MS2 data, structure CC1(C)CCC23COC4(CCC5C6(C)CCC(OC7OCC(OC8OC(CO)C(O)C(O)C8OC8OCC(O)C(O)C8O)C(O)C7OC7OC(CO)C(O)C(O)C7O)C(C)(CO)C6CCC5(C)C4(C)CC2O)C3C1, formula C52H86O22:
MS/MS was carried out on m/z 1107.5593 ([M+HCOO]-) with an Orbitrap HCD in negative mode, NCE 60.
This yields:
strong: 71.013,85.029,89.024,101.024,113.024. medium: 59.013,73.029,131.035.
